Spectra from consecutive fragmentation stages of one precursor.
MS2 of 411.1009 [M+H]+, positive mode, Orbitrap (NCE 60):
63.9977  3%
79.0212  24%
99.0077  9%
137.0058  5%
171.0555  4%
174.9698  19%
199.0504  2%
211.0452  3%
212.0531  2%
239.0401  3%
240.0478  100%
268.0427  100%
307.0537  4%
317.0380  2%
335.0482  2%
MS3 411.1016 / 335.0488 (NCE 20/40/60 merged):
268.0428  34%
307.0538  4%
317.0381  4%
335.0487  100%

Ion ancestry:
C21H19N2O5S+, minus C3H8O2 gives C18H11N2O3S+
Question: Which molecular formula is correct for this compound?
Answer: C21H18N2O5S
Question: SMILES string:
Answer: COCCOC(=O)C1=C(N)Oc2c(c(=O)sc3ccccc23)C1c1cccnc1
Question: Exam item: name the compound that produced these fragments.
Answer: 2-methoxyethyl 2-amino-5-oxo-4-(3-pyridinyl)-4H,5H-thiochromeno[4,3-b]pyran-3-carboxylate
